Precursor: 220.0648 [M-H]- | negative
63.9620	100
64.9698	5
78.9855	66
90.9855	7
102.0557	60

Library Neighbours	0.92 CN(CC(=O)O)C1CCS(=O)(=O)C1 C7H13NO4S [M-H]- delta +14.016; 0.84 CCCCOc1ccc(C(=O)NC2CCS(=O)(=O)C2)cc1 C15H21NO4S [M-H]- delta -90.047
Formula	C8H15NO4S
Precursor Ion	C8H14NO4S-
Smiles	CC(C)(C(=O)O)N1CCS(=O)(=O)CC1
Instrument	Orbitrap ID-X
Collision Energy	NCE 60%
